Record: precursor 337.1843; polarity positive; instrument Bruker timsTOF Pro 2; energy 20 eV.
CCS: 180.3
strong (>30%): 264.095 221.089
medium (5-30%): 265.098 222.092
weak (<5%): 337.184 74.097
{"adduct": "[M+H]+", "neutral_mass": "336.1762", "formula": "C17H22F2N4O", "precursor_ion": "C17H23F2N4O+", "smiles": "CC(C)N(C)C(=O)NC(Cc1nccn1C(F)F)c1ccccc1"}
